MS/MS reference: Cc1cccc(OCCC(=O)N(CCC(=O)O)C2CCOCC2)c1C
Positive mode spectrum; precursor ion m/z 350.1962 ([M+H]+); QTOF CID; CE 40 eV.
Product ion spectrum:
84.045 <11%> C4H6NO+
85.065 <4%> C5H9O+
102.056 <11%> C4H8NO2+
105.071 <37%> C8H9+
107.086 <9%> C8H11+
114.056 <6%> C5H8NO2+
114.092 <13%> C6H12NO+
123.081 <8%> C8H11O+
126.056 <9%> C6H8NO2+
135.081 <100%> C9H11O+
144.066 <12%> C6H10NO3+
174.113 <20%> C8H16NO3+
177.092 <68%> C11H13O2+
228.124 <5%> C11H18NO4+
Collision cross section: 181.7
